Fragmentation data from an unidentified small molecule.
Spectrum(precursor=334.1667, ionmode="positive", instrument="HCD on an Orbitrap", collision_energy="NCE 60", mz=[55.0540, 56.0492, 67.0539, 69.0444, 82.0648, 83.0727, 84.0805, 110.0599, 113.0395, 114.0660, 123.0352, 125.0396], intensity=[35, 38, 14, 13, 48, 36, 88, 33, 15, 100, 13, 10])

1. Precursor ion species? [M+H]+
2. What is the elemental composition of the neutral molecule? C16H20FN5O2
3. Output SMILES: Cn1cnc(CNC(=O)N2CCCC2COc2ccc(F)cc2)n1
